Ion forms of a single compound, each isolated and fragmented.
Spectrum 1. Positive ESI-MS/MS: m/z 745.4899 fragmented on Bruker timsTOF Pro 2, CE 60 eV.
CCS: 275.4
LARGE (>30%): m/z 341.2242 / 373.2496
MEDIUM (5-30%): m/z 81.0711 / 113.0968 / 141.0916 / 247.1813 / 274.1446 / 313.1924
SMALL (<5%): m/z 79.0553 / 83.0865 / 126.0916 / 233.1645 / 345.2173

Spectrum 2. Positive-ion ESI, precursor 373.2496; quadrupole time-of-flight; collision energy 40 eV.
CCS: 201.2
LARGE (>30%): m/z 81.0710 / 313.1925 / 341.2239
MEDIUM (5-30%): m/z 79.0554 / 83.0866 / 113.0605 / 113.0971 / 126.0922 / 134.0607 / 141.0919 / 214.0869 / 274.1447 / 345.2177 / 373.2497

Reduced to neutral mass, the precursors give 372.2413 from 745.4899 as [2M+H]+; 372.2423 from 373.2496 as [M+H]+.
Suggest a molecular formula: C22H32N2O3
Top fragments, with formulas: from the [M+H]+ precursor, 341.2239 C21H29N2O2+; 313.1925 C19H25N2O2+; 126.0922 C7H12NO+; 113.0971 C7H13O+; 81.0710 C6H9+
Report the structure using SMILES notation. COCCC1(C(=O)Nc2ccc(C(=O)N3CCC(C)CC3)cc2C)CCC1
